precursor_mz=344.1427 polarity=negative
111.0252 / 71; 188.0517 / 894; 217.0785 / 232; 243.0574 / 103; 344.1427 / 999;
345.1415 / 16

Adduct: [M-H]-
Candidate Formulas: C13H24ClN7S (-0.8 ppm), C12H28ClN3O4S (+3.1 ppm), C18H20FN3O3 (+3.2 ppm), C16H28NO3PS (-8.0 ppm); 58 CHNOPSFCl formulas within 10 ppm
Formula: C18H20FN3O3
Precursor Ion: C18H19FN3O3-
Fragments: 243.0574 C13H8FN2O2-, 217.0785 C12H10FN2O-, 188.0517 C11H7FNO-, 111.0252 C6H4FO-
Smiles: O=C(NCc1ccc(Oc2ccc(F)cc2)nc1)NCC1CCOC1
Name: 1-{[6-(4-fluorophenoxy)pyridin-3-yl]methyl}-3-[(oxolan-3-yl)methyl]urea
Instrument: Bruker timsTOF Pro 2
Collision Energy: 20 eV
Ccs: 192.3
